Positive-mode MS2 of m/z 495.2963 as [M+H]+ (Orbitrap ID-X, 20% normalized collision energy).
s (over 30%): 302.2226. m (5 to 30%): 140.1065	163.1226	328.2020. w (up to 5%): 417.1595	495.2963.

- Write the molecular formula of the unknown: C28H38N4O4
- Formula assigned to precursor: C28H39N4O4+
- Please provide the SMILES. CCOC(=O)c1c(C)[nH]c(C(=O)N2CCC(C(C)C(=O)N3CCN(c4ccccc4)CC3)CC2)c1C
